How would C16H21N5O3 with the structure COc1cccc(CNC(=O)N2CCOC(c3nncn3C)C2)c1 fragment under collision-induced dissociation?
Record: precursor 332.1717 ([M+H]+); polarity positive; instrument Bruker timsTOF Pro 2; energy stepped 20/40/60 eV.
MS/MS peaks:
# m/z  RelativeIntensity
332.1725  100
195.0883  55
169.1092  69
121.0657  68
98.0720  21
91.0549  23
86.0603  20
84.0559  15
